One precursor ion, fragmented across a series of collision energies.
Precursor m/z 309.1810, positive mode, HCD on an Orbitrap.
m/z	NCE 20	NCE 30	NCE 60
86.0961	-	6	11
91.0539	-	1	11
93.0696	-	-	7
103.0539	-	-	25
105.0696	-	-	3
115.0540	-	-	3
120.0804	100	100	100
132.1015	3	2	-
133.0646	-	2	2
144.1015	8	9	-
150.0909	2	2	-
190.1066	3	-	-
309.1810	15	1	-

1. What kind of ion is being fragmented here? [M+H]+
2. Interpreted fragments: 120.0804 C8H10N+, 103.0539 C8H7+, 91.0539 C7H7+, 86.0961 C5H12N+
3. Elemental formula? C16H24N2O4
4. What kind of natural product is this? Amino acids and Peptides; Small peptides; Dipeptides
5. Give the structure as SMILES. c1cccc(CC(N)C(O)C(=O)NC(CC(C)C)C(=O)O)c1
6. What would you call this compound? Bestatin
